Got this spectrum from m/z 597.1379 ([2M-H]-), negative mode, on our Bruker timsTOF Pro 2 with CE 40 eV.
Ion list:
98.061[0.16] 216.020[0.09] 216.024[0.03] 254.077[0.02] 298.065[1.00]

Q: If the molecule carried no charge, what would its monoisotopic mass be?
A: 299.0724
Q: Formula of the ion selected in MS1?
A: C28H29Cl2F2N2O6-
Q: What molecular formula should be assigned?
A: C14H15ClFNO3
Q: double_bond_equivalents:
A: 7
Q: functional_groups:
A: carboxylic acid, amide, benzene ring, aryl fluoride, aryl chloride
Q: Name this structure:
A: 3-(4-chloro-3-fluorophenyl)-3-(pent-4-enamido)propanoic acid
Q: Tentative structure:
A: C=CCCC(=O)NC(CC(=O)O)c1ccc(Cl)c(F)c1
